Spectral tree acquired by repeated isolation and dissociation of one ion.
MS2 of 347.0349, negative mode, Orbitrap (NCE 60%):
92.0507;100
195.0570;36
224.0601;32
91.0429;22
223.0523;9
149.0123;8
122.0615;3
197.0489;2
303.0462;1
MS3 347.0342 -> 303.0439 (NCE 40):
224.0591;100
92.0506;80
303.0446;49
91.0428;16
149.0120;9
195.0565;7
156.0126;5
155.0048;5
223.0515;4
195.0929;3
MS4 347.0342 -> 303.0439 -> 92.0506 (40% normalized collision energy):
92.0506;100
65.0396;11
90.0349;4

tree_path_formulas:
C15H11N2O6S- -(CO2)-> C14H11N2O4S- -(C8H5NO4S)-> C6H6N-
1. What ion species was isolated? [M-H]-
2. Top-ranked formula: C15H12N2O6S
3. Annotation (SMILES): Cn1c(=O)oc2cc(S(=O)(=O)Nc3ccccc3C(=O)O)ccc21
